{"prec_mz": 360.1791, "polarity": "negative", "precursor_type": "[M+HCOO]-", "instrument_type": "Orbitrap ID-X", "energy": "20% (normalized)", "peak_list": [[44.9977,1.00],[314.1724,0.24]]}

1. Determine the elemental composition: C15H21N7O
2. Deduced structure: CN(Cc1nnc2n1CCNC2=O)c1ccnc(C(C)(C)C)n1
